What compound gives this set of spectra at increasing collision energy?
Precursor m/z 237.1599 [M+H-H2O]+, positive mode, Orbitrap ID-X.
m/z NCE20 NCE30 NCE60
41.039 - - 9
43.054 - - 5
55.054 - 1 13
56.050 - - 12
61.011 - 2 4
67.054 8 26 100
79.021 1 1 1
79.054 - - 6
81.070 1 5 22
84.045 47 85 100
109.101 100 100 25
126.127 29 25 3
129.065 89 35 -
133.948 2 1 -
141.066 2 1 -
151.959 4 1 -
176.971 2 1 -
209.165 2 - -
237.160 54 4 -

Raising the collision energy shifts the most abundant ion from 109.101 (C8H13+) to 84.045 (C4H6NO+).
- Neutral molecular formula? C13H22N2O3
- Translate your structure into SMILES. CC1CCCC(O)(CNC(=O)C2CCC(=O)N2)C1
